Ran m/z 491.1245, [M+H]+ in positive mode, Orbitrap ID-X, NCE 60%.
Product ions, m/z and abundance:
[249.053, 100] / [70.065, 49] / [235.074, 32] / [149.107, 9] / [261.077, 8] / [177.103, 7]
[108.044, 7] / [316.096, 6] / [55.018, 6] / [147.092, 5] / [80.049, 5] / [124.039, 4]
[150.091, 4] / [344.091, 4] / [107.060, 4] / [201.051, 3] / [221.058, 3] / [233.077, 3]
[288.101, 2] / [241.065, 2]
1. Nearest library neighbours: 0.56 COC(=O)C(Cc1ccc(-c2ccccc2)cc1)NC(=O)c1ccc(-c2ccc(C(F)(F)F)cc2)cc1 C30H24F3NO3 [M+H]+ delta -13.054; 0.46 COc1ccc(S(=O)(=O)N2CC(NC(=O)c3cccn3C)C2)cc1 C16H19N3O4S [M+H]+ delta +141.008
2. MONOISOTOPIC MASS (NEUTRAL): 490.1174
3. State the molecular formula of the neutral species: C24H21F3N2O4S
4. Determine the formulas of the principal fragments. 249.053 C14H8F3O+; 235.074 C14H10F3+; 108.044 C6H6NO+; 80.049 C5H6N+; 70.065 C4H8N+
5. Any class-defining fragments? 70.065 = pyrrolinium (proline/pyrrolidine immonium)
6. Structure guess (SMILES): N1(S(=O)(=O)c2ccc(=O)n(CC(=O)c3ccc(-c4cccc(C(F)(F)F)c4)cc3)c2)CCCC1
7. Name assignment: TBOPP
